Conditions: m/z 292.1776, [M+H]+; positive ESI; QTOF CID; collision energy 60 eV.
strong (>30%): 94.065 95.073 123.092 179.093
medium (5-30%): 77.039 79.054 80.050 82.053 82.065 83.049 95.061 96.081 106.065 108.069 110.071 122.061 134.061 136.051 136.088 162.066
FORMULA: C14H21N5O2
SMILES: CNC(=O)c1nc(C2CCN(C(=O)C3CC3C)CC2)n[nH]1
